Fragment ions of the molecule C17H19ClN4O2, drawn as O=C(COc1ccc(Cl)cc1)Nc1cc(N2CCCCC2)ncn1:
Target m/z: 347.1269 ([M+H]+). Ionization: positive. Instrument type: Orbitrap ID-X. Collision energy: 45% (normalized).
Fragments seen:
135.0802:999 178.1211:965[C9H14N4+] 191.0926:634[C9H11N4O+] 219.1240:506[C11H15N4O+] 179.1290:335[C9H15N4+] 191.1290:328[C10H15N4+] 153.0113:319 220.1320:304 205.1083:287[C10H13N4O+] 177.0768:227[C8H9N4O+] 91.0541:223[C7H7+] 347.1265:221[C17H20ClN4O2+] 84.0806:192[C5H10N+] 107.0853:191 156.1017:176 164.0819:155
